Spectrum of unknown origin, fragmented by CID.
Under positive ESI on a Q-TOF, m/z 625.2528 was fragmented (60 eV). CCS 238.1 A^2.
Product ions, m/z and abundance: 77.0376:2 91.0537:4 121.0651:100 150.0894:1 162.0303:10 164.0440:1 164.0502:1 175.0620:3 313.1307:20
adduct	[2M+H]+
neutral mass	312.1222
precursor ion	C32H33N8O6+
fragments	313.1307 C16H17N4O3+; 162.0303 C7H4N3O2+; 121.0651 C8H9O+; 91.0537 C7H7+
formula	C16H16N4O3
rdbe	11
smiles	COc1cccc(CN(C)C(=O)c2cnc3[nH]c(=O)[nH]c3c2)c1
